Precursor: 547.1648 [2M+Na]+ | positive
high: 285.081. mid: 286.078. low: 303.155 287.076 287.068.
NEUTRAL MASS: 262.0888
FORMULA: C12H14N4OS
INSTRUMENT: Bruker timsTOF Pro 2
COLLISION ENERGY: 20 eV
CCS: 236.9
